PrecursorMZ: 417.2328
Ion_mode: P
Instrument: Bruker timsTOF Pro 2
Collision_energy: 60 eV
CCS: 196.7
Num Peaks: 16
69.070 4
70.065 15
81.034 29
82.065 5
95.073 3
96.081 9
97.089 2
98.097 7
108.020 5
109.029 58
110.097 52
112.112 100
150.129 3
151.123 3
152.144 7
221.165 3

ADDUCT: [M+H]+
FORMULA: C22H32N4O2S
GROUPS: amide; tertiary amine; thioether; piperidine; furan; imidazole
SMILES: CC1CCN(CC2CCCN(C(=O)c3ccc(CSc4nccn4C)o3)C2)CC1
